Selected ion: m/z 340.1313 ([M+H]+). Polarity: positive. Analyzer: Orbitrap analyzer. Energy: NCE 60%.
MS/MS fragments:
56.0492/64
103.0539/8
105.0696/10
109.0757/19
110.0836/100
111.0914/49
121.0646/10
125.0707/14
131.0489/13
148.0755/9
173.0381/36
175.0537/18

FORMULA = C15H21N3O4S
GROUPS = alcohol, sulfonamide, furan, pyrazole
SMILES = Cc1nn(C)c(C)c1S(=O)(=O)NCC1(O)CCCc2occc21
